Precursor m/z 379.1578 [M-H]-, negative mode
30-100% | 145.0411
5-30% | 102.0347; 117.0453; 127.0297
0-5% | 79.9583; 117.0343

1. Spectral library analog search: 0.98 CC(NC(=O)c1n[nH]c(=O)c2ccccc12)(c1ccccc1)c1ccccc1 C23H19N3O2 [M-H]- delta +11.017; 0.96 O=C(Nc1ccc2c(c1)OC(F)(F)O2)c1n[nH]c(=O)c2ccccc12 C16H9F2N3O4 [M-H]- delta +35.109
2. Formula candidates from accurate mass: C21H21FN4O2 (+0.6 ppm), C14H21FN10S (-1.2 ppm), C11H19F3N10O2 (+1.6 ppm), C20H26ClFN2O2 (-4.2 ppm); 95 CHNOPSFCl formulas within 10 ppm
3. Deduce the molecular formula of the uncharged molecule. C21H21FN4O2
4. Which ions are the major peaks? 145.0411 C8H5N2O-; 127.0297 C8H3N2-; 117.0453 C7H5N2-; 102.0347 C7H4N-
5. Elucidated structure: Cc1cc(F)ccc1N1CCCC(NC(=O)c2n[nH]c(=O)c3ccccc23)C1
6. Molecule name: N-[1-(4-fluoro-2-methylphenyl)piperidin-3-yl]-4-oxo-3,4-dihydrophthalazine-1-carboxamide
7. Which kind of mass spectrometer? Bruker timsTOF Pro 2
8. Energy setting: 60 eV
9. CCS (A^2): 198.5
